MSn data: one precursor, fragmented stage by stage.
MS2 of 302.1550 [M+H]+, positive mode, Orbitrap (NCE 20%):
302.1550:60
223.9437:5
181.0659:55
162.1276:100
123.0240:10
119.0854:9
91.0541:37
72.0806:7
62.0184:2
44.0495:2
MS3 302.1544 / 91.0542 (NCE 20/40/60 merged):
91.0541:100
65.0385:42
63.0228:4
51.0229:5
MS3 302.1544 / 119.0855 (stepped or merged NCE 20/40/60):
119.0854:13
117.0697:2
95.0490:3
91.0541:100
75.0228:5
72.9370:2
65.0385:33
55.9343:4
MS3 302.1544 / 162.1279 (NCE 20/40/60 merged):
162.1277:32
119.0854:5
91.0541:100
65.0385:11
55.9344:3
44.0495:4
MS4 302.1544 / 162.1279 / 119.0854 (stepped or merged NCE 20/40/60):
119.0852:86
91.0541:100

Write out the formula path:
C18H21FNO2+, minus C11H14FNO2 gives C7H7+
C18H21FNO2+, minus C9H10FNO2 gives C9H11+
C18H21FNO2+, minus C7H5FO2 gives C11H16N+, minus C2H5N gives C9H11+
{"formula": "C18H20FNO2", "name": "1-[benzyl(methyl)amino]propan-2-yl 4-fluorobenzoate", "smiles": "CC(CN(C)Cc1ccccc1)OC(=O)c1ccc(F)cc1"}
